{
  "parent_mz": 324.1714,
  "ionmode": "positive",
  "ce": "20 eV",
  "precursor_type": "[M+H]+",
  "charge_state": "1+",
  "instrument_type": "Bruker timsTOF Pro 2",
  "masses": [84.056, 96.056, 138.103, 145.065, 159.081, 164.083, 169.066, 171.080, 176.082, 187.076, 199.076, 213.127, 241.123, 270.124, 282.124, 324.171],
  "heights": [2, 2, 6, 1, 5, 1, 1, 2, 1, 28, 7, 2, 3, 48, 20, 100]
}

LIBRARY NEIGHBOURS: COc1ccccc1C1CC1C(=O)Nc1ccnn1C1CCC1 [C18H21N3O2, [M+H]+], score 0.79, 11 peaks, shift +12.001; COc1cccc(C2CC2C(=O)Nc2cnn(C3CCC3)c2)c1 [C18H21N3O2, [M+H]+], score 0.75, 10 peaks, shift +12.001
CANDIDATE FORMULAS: C13H27Cl2N5 (-0.7 ppm), C16H22FN3O3 (-1.2 ppm), C19H21N3O2 (+2.3 ppm), C14H27FNO4P (-6.3 ppm); 28 CHNOPSFCl formulas within 10 ppm
FORMULA: C19H21N3O2
FRAGMENTS: 282.124 C16H16N3O2+, 270.124 C15H16N3O2+, 187.076 C12H11O2+, 159.081 C11H11O+, 138.103 C7H12N3+
SMILES: O=C(Nc1cnn(CC2CC2)c1)C1CC12CCOc1ccccc12
